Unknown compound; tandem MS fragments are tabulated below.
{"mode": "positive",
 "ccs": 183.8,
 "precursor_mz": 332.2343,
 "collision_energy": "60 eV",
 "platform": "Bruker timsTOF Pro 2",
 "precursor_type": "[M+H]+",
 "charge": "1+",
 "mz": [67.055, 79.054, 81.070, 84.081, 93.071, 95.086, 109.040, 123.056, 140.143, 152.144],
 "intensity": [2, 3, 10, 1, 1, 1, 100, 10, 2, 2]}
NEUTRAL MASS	331.2260
PRECURSOR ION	C19H30N3O2+
FRAGMENTS	123.056 C6H7N2O+, 109.040 C5H5N2O+, 81.070 C6H9+
FORMULA	C19H29N3O2
RDBE	7
GROUPS	amide, piperidine, pyrazole
SMILES	Cc1cc(C(=O)N2CCCC3CCCCC32)n(C2CCOCC2)n1
